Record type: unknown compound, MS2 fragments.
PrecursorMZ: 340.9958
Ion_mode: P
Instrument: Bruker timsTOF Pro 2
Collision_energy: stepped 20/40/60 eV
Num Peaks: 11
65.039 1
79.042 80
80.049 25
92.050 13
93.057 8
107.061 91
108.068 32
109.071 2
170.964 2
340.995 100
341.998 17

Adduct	[M+H]+
Formula	C13H13BrN2O2S
Smiles	Cc1cc(Br)cc(S(=O)(=O)NCc2cccnc2)c1
